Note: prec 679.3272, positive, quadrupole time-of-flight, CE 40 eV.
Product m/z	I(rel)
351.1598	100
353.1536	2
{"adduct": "[2M+Na]+", "formula": "C18H21FN4O", "precursor_ion": "C36H42F2N8NaO2+", "rdbe": "10"}
